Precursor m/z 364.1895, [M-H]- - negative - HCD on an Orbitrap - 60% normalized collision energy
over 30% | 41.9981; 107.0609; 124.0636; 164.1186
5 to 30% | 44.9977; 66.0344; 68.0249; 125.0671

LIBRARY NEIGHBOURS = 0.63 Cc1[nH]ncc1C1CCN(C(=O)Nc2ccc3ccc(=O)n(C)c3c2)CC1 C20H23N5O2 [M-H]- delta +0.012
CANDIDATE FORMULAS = C19H23N7O (+1.0 ppm), C18H33ClFNOS (+3.4 ppm), C18H27N3O5 (+4.7 ppm); 22 CHNOPSFCl formulas within 5 ppm
FORMULA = C19H23N7O
FRAGMENTS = 164.1186 C9H14N3-; 107.0609 C6H7N2-; 41.9981 CNO-
DIAGNOSTIC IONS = 41.9981 = cyanate
SMILES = Cc1[nH]ncc1C1CCN(C(=O)Nc2cccc(-c3ncn(C)n3)c2)CC1
